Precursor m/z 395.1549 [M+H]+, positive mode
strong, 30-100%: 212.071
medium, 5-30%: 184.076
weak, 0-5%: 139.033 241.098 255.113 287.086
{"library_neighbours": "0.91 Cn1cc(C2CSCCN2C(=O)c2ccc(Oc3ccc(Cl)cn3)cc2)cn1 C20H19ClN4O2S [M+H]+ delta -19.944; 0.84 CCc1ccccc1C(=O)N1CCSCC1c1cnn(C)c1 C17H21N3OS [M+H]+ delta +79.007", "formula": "C21H22N4O2S", "precursor_ion": "C21H23N4O2S+", "groups": "amide, thioether, benzene ring, pyridine, pyrazole", "smiles": "Cc1ccc(Oc2ccc(C(=O)N3CCSCC3c3cnn(C)c3)cc2)nc1", "name": "3-(1-methyl-1H-pyrazol-4-yl)-4-{4-[(5-methylpyridin-2-yl)oxy]benzoyl}thiomorpholine", "instrument": "Bruker timsTOF Pro 2", "collision_energy": "40 eV", "ccs": "190.6"}
